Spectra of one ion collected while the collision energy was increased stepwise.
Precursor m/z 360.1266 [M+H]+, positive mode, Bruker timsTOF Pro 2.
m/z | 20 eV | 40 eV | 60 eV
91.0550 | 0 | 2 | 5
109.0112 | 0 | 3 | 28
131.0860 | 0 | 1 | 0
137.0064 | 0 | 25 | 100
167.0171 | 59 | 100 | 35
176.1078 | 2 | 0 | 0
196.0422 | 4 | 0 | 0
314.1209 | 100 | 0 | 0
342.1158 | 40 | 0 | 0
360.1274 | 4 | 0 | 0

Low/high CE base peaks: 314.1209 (C18H20NO2S+) / 137.0064 (C7H5OS+).
Assign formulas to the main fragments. 342.1158 C19H20NO3S+; 314.1209 C18H20NO2S+; 167.0171 C8H7O2S+; 137.0064 C7H5OS+; 109.0112 C6H5S+. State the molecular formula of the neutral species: C19H21NO4S. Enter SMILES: CCC(CNC(=O)c1cc2c(s1)CCOC2)(C(=O)O)c1ccccc1.
